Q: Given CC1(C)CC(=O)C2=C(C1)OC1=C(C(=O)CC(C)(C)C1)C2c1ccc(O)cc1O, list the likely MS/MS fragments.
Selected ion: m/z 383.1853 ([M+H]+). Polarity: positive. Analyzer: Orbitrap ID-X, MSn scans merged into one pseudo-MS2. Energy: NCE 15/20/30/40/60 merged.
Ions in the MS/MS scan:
strong (30-100%): 131.0492 [C9H7O+],159.0441 [C10H7O2+],187.0391 [C11H7O3+],243.1019 [C15H15O3+] | medium (5-30%): 51.0230 [C4H3+],77.0386 [C6H5+],95.0491 [C6H7O+],103.0542 [C8H7+]
